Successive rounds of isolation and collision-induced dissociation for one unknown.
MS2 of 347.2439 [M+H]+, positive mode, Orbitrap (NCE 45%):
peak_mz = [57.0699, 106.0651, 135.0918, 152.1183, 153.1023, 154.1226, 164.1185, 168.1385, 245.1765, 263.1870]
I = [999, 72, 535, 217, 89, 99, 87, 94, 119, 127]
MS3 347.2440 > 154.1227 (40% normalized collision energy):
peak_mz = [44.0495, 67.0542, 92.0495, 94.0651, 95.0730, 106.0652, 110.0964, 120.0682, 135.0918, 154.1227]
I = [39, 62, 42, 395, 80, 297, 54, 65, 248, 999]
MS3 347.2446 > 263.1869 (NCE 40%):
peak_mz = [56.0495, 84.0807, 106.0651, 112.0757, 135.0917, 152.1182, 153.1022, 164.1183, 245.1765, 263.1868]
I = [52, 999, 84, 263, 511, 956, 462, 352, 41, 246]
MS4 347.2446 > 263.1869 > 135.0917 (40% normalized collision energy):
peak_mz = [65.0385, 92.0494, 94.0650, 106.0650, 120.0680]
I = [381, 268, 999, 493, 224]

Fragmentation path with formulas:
C19H31N4O2+ -(C10H15N3O)-> C9H16NO+
C19H31N4O2+ -(C5H8O)-> C14H23N4O+ -(C6H12N2O)-> C8H11N2+
Proposed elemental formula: C19H30N4O2. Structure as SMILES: CN(C)c1cccc(CNC(=O)C2CCCN(C(=O)C(C)(C)C)C2)n1.
